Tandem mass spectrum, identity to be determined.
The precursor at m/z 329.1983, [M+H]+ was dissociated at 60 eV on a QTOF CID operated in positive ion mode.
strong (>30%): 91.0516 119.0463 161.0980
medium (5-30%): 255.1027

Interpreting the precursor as [M+H]+ gives M = 329.1983 - 1.0073, i.e. 328.1910 Da.
27 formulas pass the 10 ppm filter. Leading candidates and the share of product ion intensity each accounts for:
C18H24N4O2 +3.3 ppm, 100%
C12H26F2N4O4 -3.6 ppm, 100%
C15H28N4O2S -6.9 ppm, 100%
Equal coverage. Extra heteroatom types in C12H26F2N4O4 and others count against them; C18H24N4O2 stands (+3.3 ppm, RDBE 9).
Given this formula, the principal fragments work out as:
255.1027 C14H13N3O2+, loss of C4H12N
161.0980 C11H13O+, loss of C7H12N4O
Observed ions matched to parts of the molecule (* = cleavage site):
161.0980 *Cc1cccc2c1OC(C)(C)C2
The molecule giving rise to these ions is COC1CC(c2ncn[nH]2)N(Cc2cccc3c2OC(C)(C)C3)C1 (C18H24N4O2).
